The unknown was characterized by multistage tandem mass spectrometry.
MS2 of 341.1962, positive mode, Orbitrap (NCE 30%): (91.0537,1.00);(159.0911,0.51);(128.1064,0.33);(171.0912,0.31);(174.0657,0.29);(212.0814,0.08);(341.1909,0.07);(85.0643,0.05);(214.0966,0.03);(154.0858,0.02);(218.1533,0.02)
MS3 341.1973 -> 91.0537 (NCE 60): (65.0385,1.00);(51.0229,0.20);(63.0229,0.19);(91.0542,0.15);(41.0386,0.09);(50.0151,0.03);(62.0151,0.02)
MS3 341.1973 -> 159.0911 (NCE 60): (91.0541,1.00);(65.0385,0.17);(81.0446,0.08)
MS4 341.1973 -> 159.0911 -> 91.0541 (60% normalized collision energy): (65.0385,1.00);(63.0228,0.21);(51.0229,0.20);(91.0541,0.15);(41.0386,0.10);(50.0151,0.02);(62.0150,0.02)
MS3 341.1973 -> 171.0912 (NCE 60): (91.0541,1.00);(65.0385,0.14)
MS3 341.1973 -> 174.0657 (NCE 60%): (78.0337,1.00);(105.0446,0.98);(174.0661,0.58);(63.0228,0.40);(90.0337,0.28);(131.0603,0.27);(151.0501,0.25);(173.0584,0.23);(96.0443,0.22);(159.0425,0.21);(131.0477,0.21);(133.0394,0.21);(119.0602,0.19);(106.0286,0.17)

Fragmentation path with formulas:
C19H25N4O2+ -(C12H18N4O2)-> C7H7+
C19H25N4O2+ -(C9H14N2O2)-> C10H11N2+ -(C3H4N2)-> C7H7+
C19H25N4O2+ -(C8H14N2O2)-> C11H11N2+
C19H25N4O2+ -(C10H17NO)-> C9H8N3O+
ADDUCT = [M+H]+
FORMULA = C19H24N4O2
SMILES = O=C(NCc1cnn(Cc2ccccc2)c1)N1CCOCC2(CC2)C1
